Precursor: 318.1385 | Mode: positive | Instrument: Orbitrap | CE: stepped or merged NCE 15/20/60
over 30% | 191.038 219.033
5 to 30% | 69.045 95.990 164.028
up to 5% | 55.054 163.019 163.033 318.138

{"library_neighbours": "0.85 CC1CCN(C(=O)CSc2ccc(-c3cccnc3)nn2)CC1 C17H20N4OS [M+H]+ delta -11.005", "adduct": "[M+H]+", "neutral_mass": "317.1310", "formula": "C15H19N5OS", "fragments": "219.033 C9H7N4OS+; 191.038 C8H7N4S+; 164.028 C7H6N3S+; 95.990 C4H2NS+; 69.045 C3H5N2+", "smiles": "O=C(CSc1ccc(-n2cccn2)nn1)NC1CCCCC1"}
